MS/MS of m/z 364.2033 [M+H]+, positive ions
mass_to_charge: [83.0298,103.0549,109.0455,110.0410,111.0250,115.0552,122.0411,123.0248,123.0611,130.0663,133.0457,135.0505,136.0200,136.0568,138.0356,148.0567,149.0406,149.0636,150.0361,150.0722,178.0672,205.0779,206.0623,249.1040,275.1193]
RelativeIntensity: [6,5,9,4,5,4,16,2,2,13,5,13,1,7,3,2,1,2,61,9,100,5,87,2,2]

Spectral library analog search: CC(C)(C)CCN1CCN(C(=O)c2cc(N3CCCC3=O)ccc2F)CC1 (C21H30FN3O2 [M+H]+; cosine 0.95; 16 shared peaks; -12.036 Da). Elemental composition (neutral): C19H26FN3O3. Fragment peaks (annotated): 206.0623 C11H9FNO2+; 178.0672 C10H9FNO+; 150.0361 C8H5FNO+; 135.0505 C8H6FN+; 122.0411 C7H5FN+. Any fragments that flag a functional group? 109.0455 = fluorobenzyl. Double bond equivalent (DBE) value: 8. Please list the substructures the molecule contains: amide, lactam, alcohol, tertiary amine, benzene ring, piperazine, aryl fluoride. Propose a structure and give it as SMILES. CCC(O)CN1CCN(C(=O)c2cc(N3CCCC3=O)ccc2F)CC1. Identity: 1-{4-fluoro-3-[4-(2-hydroxybutyl)piperazine-1-carbonyl]phenyl}pyrrolidin-2-one. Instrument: Bruker timsTOF Pro 2. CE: 60 eV. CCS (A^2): 185.5.
